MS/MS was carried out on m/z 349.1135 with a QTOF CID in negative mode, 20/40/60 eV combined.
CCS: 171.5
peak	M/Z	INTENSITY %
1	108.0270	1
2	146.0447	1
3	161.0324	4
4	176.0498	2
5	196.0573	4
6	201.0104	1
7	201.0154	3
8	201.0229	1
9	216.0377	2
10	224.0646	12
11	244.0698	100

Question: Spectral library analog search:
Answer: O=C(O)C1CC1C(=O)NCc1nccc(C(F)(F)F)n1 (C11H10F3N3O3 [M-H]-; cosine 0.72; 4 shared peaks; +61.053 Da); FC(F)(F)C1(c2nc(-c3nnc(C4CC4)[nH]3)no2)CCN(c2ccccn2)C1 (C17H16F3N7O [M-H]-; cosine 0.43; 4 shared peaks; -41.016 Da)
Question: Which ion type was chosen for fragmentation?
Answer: [M+HCOO]-
Question: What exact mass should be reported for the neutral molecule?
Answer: 304.1147
Question: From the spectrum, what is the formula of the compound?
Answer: C12H15F3N4O2
Question: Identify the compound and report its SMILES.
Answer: NC(=O)CC1(O)CCCN(c2ccc(C(F)(F)F)nn2)C1
